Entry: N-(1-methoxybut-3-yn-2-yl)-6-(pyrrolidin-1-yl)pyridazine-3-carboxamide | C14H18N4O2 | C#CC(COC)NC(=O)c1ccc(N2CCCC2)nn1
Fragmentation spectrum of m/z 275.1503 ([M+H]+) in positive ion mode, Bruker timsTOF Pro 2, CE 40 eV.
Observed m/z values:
230.1167:100 120.0814:68 176.0831:49[C9H10N3O+] 201.1126:38[C11H13N4+] 133.0637:24 121.0637:21 70.0652:21[C4H8N+] 161.0590:19 202.0963:19[C11H12N3O+] 160.0515:19[C8H6N3O+] 202.1199:18 131.0612:18[C8H7N2+] 150.1027:17[C8H12N3+] 132.0596:16 81.0447:13[C4H5N2+] 77.0387:12
